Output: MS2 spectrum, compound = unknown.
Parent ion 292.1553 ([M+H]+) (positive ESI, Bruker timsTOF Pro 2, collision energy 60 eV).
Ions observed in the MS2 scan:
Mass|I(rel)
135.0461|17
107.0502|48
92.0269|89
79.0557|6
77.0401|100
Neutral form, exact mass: 291.1471
Assign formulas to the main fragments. 107.0502 C7H7O+; 92.0269 C6H4O+; 79.0557 C6H7+; 77.0401 C6H5+
What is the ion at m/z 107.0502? C7H7O+
What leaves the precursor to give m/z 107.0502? C9H15NO3
Chemical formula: C16H21NO4
What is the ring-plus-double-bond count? 7
What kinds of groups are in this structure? ester, amide, methoxy, benzene ring, piperidine
Propose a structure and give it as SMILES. CCOC(=O)C1CCN(C(=O)c2cccc(OC)c2)CC1
